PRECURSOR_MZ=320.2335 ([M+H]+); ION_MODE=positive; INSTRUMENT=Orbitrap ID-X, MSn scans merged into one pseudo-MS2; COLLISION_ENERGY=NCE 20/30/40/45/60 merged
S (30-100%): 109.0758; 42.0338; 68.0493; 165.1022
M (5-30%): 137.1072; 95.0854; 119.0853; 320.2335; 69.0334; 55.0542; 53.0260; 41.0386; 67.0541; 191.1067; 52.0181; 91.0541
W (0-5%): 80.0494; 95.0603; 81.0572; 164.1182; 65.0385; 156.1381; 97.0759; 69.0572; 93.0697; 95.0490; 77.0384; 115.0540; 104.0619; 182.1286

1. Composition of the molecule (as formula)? C18H29N3O2
2. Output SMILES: Cc1n[nH]c(C)c1CC(C)C(=O)NC1CCCC12CCOCC2
